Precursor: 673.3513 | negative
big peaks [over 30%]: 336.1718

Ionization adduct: [2M-H]-
Formula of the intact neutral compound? C20H23N3O2
Instrument: Bruker timsTOF Pro 2
Collision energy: 20/40/60 eV combined
CCS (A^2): 275.7
